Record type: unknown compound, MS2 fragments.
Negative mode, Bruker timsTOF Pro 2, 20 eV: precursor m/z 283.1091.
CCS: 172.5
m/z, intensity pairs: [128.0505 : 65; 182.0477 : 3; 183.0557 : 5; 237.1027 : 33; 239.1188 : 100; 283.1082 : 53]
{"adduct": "[M-H]-", "formula": "C16H16N2O3", "smiles": "O=C(NC(CC1CC1)C(=O)O)c1cccc2cnccc12"}
